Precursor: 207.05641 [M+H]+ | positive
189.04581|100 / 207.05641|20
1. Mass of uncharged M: 206.0492
2. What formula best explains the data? C10H7FN2O2
3. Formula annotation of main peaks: 189.04581 C10H6FN2O+
4. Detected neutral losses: H2O (water) to 189.04581
5. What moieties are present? carboxylic acid, benzene ring, pyrazole, aryl fluoride
6. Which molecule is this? 5-FLUORO-2-(1H-PYRAZOL-1-YL)BENZOIC ACID
7. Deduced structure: OC(=O)c1cc(F)ccc1-n1cccn1
8. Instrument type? Orbitrap ID-X
9. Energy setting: NCE 15%
